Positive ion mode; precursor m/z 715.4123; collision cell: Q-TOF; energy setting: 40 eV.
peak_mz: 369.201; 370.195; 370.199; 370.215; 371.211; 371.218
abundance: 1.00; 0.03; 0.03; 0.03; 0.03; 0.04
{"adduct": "[2M+Na]+", "neutral_mass": "346.2117", "formula": "C17H26N6O2", "fragments": "369.201 C17H26N6NaO2+"}
